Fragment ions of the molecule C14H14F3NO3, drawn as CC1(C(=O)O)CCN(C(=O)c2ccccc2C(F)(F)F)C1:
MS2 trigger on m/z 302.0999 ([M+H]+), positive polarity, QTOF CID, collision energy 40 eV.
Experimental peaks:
{"mass_to_charge": [130.0297, 145.0268, 151.0195, 155.0311, 173.0217, 182.0416, 196.0761, 282.0938],
 "int": [10, 36, 3, 4, 100, 11, 3, 9],
 "assignment": ["", "C7H4F3+", "", "", "C8H4F3O+", "C9H6F2NO+", "C13H10NO+", "C14H14F2NO3+"]}
CCS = 157.6
